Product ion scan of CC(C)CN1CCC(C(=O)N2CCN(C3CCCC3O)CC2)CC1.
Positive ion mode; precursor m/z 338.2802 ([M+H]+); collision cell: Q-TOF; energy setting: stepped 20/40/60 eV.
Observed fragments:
mz,intensity
84.0808,9
94.0655,7
112.0761,10
138.1280,4
140.1439,13
168.1389,75
171.1494,4
338.2809,100
Ion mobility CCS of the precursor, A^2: 190.5
